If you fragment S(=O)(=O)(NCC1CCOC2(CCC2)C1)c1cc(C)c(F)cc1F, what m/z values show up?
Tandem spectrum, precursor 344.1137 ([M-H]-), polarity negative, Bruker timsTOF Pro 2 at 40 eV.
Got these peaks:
108.0373[6]; 109.0450[31]; 121.0325[5]; 122.0404[9]; 124.0574[3]; 127.0358[13]; 171.9999[10]; 173.0074[100]; 181.0000[4]; 186.0034[8]; 188.0201[3]; 190.1038[6]; 190.9980[10]; 206.0094[27]; 232.1157[3]; 260.1454[5]; 296.0760[5]; 316.0829[6]; 324.1068[20]; 344.1138[4]
